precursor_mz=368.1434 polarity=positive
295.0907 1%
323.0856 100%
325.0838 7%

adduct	[M+H]+
candidate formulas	C14H27Cl2N5S (-0.8 ppm), C20H21N3O2S (+1.8 ppm), C10H22N7O6P (-2.2 ppm), C10H25ClF2N5O3P (+2.6 ppm), C12H25F3NO6P (-2.8 ppm); 86 CHNOPSFCl formulas within 10 ppm
formula	C20H21N3O2S
fragments	323.0856 C18H15N2O2S+
smiles	Cc1ccc(-n2c(SC(C)C(=O)N(C)C)nc3ccccc3c2=O)cc1
instrument	Bruker timsTOF Pro 2
collision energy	20 eV
ccs	187.8
